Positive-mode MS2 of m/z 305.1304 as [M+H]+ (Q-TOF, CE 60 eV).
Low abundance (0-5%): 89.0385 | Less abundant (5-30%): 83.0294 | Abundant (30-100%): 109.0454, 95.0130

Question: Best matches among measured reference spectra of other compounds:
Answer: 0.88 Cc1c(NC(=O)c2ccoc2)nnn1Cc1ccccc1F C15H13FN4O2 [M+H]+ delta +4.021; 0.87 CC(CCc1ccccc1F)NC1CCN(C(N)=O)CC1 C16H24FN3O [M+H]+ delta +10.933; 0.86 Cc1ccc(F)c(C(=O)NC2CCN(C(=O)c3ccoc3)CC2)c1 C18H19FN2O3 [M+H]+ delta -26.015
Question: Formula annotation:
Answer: C16H17FN2O3
Question: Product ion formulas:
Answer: 109.0454 C7H6F+; 95.0130 C5H3O2+
Question: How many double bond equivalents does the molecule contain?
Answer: 9
Question: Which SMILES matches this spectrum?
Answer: O=C(CCCNC(=O)c1ccco1)NCc1ccc(F)cc1
Question: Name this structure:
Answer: N-[(4-fluorophenyl)methyl]-4-[(furan-2-yl)formamido]butanamide
